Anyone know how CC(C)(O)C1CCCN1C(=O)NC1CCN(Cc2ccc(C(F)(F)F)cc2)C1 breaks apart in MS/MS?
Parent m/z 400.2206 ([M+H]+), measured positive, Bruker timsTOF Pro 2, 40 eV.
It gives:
Strong (over 30%): 112.113 [C7H14N+] / 159.043 [C8H6F3+] / 271.106 [C13H14F3N2O+] | Medium (5 to 30%): 130.123 [C7H16NO+] / 138.092 / 228.100 [C12H13F3N+] / 243.075 [C11H10F3N2O+] / 382.210 [C20H27F3N3O+]
Ion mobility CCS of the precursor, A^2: 195.9
